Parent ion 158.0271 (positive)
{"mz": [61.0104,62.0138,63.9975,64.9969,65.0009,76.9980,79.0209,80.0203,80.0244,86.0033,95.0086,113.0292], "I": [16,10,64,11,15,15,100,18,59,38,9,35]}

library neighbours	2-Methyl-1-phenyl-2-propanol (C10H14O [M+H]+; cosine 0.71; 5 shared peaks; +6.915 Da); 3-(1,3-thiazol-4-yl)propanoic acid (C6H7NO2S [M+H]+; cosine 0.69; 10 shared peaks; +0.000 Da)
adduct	[M+H]+
formula	C6H7NO2S
fragments	113.0292 C5H7NS+
groups	carboxylic acid, thiazole
smiles	n1cc(CC(=O)O)sc1C
instrument	Orbitrap ID-X
collision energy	NCE 45
